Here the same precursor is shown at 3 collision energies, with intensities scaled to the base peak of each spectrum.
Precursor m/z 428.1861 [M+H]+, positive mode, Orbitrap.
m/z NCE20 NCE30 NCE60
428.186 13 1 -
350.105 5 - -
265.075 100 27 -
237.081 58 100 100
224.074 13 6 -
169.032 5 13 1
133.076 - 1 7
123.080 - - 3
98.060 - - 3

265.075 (C11H13N4O2S+) rules the low-energy spectrum, and 237.081 (C10H13N4OS+) rules the high-energy one.
1. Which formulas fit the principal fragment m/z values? 265.075 C11H13N4O2S+; 237.081 C10H13N4OS+
2. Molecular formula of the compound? C20H25N7O2S
3. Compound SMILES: O=C(C1CCCN1c1nnc(N2CCCC2=O)s1)N1CCN(c2ccccn2)CC1
